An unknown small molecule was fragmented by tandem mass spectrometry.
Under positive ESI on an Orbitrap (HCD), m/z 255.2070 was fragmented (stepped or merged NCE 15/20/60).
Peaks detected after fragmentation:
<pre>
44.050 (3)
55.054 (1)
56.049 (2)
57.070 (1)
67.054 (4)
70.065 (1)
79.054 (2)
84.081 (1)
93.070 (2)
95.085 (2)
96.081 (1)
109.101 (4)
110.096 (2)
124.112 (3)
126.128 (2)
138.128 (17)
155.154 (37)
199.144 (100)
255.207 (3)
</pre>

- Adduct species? [M+H]+
- What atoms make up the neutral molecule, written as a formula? C14H26N2O2
- Best-matching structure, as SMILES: CC(C)(C)OC(=O)N1CCC2(CCCNC2)CC1
